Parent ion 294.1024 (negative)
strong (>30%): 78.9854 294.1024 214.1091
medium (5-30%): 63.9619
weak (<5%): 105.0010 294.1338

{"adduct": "[M-H]-", "neutral_mass": "295.1103", "candidate_formulas": "C11H19ClFN3O3 (-0.7 ppm), C12H17N5O2S (-2.1 ppm), C11H21NO6S (+2.4 ppm); 14 CHNOPSFCl formulas within 5 ppm", "formula": "C12H17N5O2S", "fragments": "214.1091 C11H12N5-, 78.9854 CH3O2S-, 63.9619 O2S-", "smiles": "CCCc1cc(N2CC(S(C)(=O)=O)C2)n2ncnc2n1", "instrument": "Orbitrap ID-X", "collision_energy": "NCE 20%"}
